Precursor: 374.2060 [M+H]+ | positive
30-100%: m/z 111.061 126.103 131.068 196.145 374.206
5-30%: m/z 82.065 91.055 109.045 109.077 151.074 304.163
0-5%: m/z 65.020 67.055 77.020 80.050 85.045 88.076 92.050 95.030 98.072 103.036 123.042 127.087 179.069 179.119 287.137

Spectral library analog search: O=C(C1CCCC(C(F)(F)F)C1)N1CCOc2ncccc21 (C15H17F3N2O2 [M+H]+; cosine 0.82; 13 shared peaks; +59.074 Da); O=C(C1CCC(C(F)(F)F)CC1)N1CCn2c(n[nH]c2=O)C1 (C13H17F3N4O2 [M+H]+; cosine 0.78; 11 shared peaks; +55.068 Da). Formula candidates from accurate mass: C13H24FN9O3 (+0.3 ppm), C18H26F3N3O2 (+2.7 ppm), C10H25F2N9O4 (-2.8 ppm), C20H33ClFNS (-5.1 ppm), C14H33Cl2N5O2 (-6.5 ppm); 54 CHNOPSFCl formulas within 10 ppm. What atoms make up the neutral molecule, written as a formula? C18H26F3N3O2. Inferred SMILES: CC(C)c1nc(C2CCN(C(=O)C3CCCCC3C(F)(F)F)CC2)no1. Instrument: Bruker timsTOF Pro 2. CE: stepped 20/40/60 eV. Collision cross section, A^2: 185.9.
